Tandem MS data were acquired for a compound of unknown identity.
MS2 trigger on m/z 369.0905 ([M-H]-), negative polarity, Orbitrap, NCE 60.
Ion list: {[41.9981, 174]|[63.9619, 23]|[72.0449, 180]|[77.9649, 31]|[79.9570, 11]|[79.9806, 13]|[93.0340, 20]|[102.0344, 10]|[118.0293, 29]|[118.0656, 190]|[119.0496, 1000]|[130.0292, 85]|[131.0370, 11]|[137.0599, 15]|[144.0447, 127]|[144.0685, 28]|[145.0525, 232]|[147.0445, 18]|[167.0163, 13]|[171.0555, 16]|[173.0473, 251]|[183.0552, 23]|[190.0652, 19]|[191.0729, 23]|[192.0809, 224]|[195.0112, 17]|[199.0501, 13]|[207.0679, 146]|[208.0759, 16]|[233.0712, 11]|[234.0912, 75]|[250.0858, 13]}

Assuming [M-H]-, subtracting the adduct gives 369.0905 + 1.0073 = 370.0978 Da for the neutral.
5 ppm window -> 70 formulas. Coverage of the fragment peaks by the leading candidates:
C13H19N6O3PS +0.2 ppm, 100%
C12H15FN8O3S +1.6 ppm, 100%
C19H18N2O4S -2.6 ppm, 100%
Tied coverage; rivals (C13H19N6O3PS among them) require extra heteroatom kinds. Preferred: C19H18N2O4S, -2.6 ppm, RDBE 12.
Peak-by-peak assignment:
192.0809 C14H10N-, loss of C5H7NO4S
145.0525 C9H7NO-, loss of C10H10NO3S
118.0656 C8H8N-, loss of C11H9NO4S
72.0449 C3H6NO-, loss of C16H11NO3S
41.9981 CNO-, loss of C18H17NO3S; cyanate
Substructure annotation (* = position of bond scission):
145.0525 *c1onc(-c2ccccc2)c1*
72.0449 *NC(=O)CC
Output: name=Parecoxib; formula=C19H18N2O4S; smiles=CCC(=O)NS(=O)(=O)c1ccc(-c2c(-c3ccccc3)noc2C)cc1
What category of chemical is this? Benzenoids > Benzene and substituted derivatives > Benzenesulfonamides
